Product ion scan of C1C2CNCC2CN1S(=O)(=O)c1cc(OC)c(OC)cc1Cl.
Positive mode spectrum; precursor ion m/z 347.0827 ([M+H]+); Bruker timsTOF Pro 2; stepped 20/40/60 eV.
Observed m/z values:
DOMINANT (30-100%)	347.084
INTERMEDIATE (5-30%)	77.039 / 80.050 / 82.065 / 94.066 / 108.058 / 159.022 / 171.022 / 175.055 / 187.016
MINOR (0-5%)	67.042 / 79.054 / 93.034 / 111.093 / 128.003 / 143.026 / 143.998
Ion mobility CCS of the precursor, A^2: 178.5
